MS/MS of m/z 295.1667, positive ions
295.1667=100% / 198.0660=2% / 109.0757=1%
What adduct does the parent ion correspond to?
[M+H]+
Formula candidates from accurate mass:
C16H18N6 (+0.4 ppm), C13H27O5P (-0.6 ppm), C12H23FN2O5 (+1.1 ppm), C15H28ClFS (+3.4 ppm), C15H22F4O (-4.3 ppm); 12 CHNOPSFCl formulas within 5 ppm
Which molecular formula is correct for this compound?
C16H18N6
Which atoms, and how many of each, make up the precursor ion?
C16H19N6+
Compound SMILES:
Cc1cc(Nc2c(C)nn(C)c2C)nc(-c2cccnc2)n1
MS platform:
Orbitrap ID-X
Collision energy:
20% (normalized)
